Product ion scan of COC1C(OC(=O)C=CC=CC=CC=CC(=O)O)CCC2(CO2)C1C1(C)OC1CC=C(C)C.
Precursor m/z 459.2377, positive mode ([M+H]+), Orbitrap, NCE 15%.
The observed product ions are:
{{91.0538, 21} {107.0851, 13} {125.0958, 22} {131.0488, 30} {131.0851, 14} {149.0597, 14} {177.0546, 100} {187.1480, 21} {197.1324, 17} {215.1430, 36} {233.1536, 33} {265.1798, 13}}
